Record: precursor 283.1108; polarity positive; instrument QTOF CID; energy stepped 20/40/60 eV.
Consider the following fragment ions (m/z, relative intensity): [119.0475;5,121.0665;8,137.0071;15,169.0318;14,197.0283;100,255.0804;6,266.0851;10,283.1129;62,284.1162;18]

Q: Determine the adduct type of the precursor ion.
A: [M+H]+
Q: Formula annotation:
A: C13H18N2O3S
Q: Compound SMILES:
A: Cc1ccc(C(=O)N2CCC(N)C2)cc1S(C)(=O)=O
Q: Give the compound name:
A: 1-(3-methanesulfonyl-4-methylbenzoyl)pyrrolidin-3-amine
